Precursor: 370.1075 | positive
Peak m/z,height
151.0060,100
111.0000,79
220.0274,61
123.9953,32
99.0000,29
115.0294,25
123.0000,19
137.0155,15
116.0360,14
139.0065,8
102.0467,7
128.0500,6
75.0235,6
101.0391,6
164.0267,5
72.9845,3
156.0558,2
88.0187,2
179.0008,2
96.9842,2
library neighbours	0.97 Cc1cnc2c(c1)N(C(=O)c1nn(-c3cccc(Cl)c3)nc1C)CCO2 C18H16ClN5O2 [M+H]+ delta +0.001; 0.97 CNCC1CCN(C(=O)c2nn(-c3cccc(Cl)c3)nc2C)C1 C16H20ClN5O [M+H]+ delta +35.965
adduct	[M+H]+
candidate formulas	C18H16ClN5O2 (+2.6 ppm), C10H17ClF5N5O2 (+3.1 ppm), C21H20FNS2 (-5.1 ppm); 121 CHNOPSFCl formulas within 10 ppm
formula	C18H16ClN5O2
precursor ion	C18H17ClN5O2+
fragments	220.0274 C10H7ClN3O+, 115.0294 C7H3N2+, 111.0000 C6H4Cl+
smiles	Cc1nn(-c2cccc(Cl)c2)nc1C(=O)N1CC(C)Oc2ncccc21
instrument	Bruker timsTOF Pro 2
collision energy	60 eV
ccs	190.0
